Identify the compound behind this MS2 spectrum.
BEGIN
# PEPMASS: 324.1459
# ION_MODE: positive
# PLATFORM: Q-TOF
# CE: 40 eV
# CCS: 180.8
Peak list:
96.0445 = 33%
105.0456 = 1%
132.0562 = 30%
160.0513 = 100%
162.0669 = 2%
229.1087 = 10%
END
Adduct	[M+H]+
Formula	C17H17N5O2
Smiles	Cn1cnc2cc(C(=O)N3CCC(Oc4ccncc4)C3)cnc21
